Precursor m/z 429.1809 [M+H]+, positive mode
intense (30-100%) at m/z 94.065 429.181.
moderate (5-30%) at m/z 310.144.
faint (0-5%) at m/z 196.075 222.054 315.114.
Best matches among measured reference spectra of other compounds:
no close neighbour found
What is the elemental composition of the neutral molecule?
C26H24N2O4
Annotated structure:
c1cc(NC(=O)Nc2ccccc2)ccc1-c1ccc(C(=O)C2CCCC2C(=O)O)cc1
Instrument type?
Orbitrap ID-X
CE:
20% (normalized)
